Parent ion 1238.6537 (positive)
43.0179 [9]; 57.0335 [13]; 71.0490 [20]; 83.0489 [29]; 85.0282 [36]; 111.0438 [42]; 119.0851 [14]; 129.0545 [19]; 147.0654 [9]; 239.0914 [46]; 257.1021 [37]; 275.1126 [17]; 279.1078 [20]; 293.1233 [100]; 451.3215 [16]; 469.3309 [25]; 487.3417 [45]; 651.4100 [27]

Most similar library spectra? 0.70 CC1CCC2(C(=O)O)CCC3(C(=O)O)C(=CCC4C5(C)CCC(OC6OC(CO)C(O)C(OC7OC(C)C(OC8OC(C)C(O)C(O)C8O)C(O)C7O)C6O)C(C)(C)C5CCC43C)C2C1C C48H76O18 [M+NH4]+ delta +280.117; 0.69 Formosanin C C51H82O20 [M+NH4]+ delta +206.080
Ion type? [M+NH4]+
Anyone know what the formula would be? C59H96O26
Which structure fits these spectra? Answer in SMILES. CC1OC(OC2C(O)COC(OC3C(C)OC(OC4C(OC(=O)C56CCC(C)(C)CC5C5=CCC7C8(C)CC(O)C(OC9OC(C)C(O)C(O)C9O)C(C)(CO)C8CCC7(C)C5(C)CC6O)OC(C)C(O)C4O)C(O)C3O)C2O)C(O)C(O)C1O
Family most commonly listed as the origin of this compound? Asteraceae
MS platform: Orbitrap ID-X, MSn scans merged into one pseudo-MS2
CE: merged NCE 15/20/40/60
